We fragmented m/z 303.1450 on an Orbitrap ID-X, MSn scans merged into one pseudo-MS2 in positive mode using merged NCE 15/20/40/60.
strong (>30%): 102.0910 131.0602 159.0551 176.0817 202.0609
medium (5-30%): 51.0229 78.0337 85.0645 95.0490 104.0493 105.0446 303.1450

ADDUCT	[M+H]+
FRAGMENTS	202.0609 C10H8N3O2+, 176.0817 C9H10N3O+, 159.0551 C9H7N2O+, 131.0602 C8H7N2+, 102.0910 C5H12NO+, 95.0490 C6H7O+, 85.0645 C5H9O+, 78.0337 C5H4N+
FORMULA	C15H18N4O3
RDBE	9
GROUPS	urea; furan
SMILES	c1(-c2nccnc2CNC(=O)NCC2CCCO2)ccoc1
